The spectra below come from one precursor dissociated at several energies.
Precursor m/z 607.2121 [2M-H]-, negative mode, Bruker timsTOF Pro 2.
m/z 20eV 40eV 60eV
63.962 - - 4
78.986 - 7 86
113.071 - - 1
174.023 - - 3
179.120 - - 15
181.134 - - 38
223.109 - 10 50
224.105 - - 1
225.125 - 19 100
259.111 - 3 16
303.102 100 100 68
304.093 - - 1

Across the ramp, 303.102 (C12H19N2O5S-) is the base peak at the low end and 225.125 (C11H17N2O3-) at the high end.
1. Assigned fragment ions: 303.102 C12H19N2O5S-; 259.111 C11H19N2O3S-; 225.125 C11H17N2O3-; 223.109 C11H15N2O3-; 181.134 C10H17N2O-; 179.120 C10H15N2O-; 78.986 CH3O2S-
2. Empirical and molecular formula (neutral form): C12H20N2O5S
3. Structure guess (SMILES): CS(=O)(=O)N1CCCC1C(=O)N1CCCC(C(=O)O)C1
